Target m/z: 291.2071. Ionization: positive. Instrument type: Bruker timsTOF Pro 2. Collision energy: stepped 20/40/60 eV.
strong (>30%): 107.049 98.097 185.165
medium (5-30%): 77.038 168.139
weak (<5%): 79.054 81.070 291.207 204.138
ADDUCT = [M+H]+
FORMULA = C17H26N2O2
SMILES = CCCNC(=O)C1(NCc2ccc(O)cc2)CCCCC1
NAME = 1-{[(4-hydroxyphenyl)methyl]amino}-N-propylcyclohexane-1-carboxamide
